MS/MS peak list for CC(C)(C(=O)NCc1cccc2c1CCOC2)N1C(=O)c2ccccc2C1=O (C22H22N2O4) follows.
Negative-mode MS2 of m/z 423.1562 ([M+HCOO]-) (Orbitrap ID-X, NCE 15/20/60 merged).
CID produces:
HIGH [>30%]: [44.998, 146.025, 377.150]
